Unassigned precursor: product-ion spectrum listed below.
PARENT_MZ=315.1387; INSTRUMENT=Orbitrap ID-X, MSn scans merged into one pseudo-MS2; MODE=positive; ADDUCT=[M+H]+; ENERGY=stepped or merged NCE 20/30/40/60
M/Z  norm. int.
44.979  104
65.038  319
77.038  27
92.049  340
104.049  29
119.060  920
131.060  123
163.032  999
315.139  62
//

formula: C15H18N6S
smiles: c1ccc2[nH]c(CSc3nnnn3C3CCCCC3)nc2c1
